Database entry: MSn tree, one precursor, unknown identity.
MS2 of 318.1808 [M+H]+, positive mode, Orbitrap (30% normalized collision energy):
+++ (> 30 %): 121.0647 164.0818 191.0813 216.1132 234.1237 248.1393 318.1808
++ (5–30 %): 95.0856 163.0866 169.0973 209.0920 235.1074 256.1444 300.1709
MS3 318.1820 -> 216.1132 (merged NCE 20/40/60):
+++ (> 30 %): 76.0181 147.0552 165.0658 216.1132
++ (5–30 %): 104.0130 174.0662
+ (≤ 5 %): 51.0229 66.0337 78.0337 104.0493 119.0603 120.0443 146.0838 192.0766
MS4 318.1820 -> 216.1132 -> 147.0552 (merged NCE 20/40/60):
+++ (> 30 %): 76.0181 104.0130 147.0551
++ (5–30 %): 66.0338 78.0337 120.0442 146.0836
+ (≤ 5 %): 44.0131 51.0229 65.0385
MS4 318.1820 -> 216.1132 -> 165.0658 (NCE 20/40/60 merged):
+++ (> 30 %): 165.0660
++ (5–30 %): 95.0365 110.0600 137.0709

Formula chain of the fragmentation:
C17H24N3O3+ -(C5H10O2)-> C12H14N3O+ -(C4H7N)-> C8H7N2O+
Formula: C17H23N3O3. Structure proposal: CC(C)C(=O)Nc1cc(C(=O)N2CCOCC2C2CC2)ccn1.
